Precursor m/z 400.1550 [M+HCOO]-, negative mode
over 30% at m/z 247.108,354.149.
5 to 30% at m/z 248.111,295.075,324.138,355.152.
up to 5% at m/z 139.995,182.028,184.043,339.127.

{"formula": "C16H25N3O4S", "precursor_ion": "C17H26N3O6S-", "smiles": "CC(NC(=O)CN1CCOCC1)c1ccc(S(=O)(=O)N(C)C)cc1", "instrument": "Bruker timsTOF Pro 2", "collision_energy": "20/40/60 eV combined", "ccs": "204.7"}
